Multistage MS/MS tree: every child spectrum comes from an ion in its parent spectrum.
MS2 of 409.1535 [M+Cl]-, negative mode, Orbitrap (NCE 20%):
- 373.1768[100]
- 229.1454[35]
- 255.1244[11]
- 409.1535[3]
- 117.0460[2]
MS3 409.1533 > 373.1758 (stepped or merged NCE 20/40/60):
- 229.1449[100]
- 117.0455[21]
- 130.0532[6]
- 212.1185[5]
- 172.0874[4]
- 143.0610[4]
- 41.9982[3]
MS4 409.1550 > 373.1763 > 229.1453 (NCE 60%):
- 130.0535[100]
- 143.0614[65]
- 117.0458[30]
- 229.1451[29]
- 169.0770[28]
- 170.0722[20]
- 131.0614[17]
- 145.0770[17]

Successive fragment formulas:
C21H22ClN6O- -(ClH)-> C21H21N6O- -(C8H4N2O)-> C13H17N4-
formula: C21H22N6O
smiles: N1(C)CCC(NC(=O)Nc2ccc(C#N)cc2)CC1c1nc2ccccc2[nH]1
name: Glasdegib
